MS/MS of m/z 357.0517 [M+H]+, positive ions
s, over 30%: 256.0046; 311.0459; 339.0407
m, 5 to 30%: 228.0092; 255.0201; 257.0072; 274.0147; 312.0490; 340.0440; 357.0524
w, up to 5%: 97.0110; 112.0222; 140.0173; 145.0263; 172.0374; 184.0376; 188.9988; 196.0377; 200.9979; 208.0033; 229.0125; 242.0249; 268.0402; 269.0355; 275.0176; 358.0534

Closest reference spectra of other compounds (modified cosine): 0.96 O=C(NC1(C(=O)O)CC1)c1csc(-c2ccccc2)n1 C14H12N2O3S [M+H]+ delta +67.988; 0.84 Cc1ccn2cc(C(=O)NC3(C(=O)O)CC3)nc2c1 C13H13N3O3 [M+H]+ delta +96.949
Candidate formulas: C15H11F3N2O3S (+0.5 ppm), C18H13O6P (-1.5 ppm), C8H12ClF2N8O2P (-9.3 ppm), C12H15ClF2N2O4S (+9.9 ppm); 160 CHNOPSFCl formulas within 10 ppm
Best-fit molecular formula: C15H11F3N2O3S
Product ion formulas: 339.0407 C15H10F3N2O2S+; 311.0459 C14H10F3N2OS+; 256.0046 C11H5F3NOS+
Predicted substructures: carboxylic acid; amide; benzene ring; thiazole; trifluoromethyl
Give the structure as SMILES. O=C(NC1(C(=O)O)CC1)c1csc(-c2cccc(C(F)(F)F)c2)n1
MS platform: Bruker timsTOF Pro 2
CE: stepped 20/40/60 eV
Collision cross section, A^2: 179.5
